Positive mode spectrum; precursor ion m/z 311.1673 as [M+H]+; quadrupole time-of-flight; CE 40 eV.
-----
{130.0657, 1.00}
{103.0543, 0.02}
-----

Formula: C18H19FN4
Fragments: 130.0657 C9H8N+
Rdbe: 11
Groups: secondary amine, benzene ring, pyridine, indole, pyrrolidine, aryl fluoride
Name: 1-(3-fluoropyridin-2-yl)-N-[(1H-indol-4-yl)methyl]pyrrolidin-3-amine
Smiles: Fc1cccnc1N1CCC(NCc2cccc3[nH]ccc23)C1
